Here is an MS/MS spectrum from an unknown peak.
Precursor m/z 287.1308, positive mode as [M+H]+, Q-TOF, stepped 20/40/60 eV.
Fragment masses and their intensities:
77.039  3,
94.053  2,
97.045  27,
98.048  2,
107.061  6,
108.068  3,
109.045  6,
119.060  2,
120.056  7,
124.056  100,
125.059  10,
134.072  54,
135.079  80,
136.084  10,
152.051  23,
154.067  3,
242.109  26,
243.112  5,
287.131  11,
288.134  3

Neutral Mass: 286.1230
Precursor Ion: C15H16FN4O+
Fragments: 242.109 C14H13FN3+, 152.051 C8H7FNO+, 134.072 C7H8N3+, 124.056 C7H7FN+, 97.045 C6H6F+
Neutral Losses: CH3NO (formamide (or NH3 + CO)) to 242.109
Formula: C15H15FN4O
Rdbe: 10
Groups: amide; tertiary amine; benzene ring; pyrimidine; aryl fluoride
Smiles: NC(=O)C(c1ccc(F)cc1)N1CCc2cncnc2C1
